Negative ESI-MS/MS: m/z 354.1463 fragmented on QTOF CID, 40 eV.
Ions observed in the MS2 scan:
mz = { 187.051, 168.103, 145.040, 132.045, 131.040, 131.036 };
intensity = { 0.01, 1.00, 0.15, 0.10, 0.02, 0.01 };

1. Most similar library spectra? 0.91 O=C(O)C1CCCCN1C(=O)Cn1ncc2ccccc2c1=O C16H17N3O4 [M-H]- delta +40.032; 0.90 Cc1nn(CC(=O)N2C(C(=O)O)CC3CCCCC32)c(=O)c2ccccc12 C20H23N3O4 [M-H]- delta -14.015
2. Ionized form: [M-H]-
3. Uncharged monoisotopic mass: 355.1532
4. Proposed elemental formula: C19H21N3O4
5. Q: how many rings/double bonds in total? 11
6. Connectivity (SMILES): O=C(O)C1CC2CCCCC2N1C(=O)Cn1ncc2ccccc2c1=O
7. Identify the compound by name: 1-[2-(1-oxo-1,2-dihydrophthalazin-2-yl)acetyl]-octahydro-1H-indole-2-carboxylic acid
